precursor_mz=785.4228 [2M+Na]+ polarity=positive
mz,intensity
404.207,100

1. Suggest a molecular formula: C21H27N5O2
2. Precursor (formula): C42H54N10NaO4+
3. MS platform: Bruker timsTOF Pro 2
4. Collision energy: 20/40/60 eV combined
5. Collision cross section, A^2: 288.1
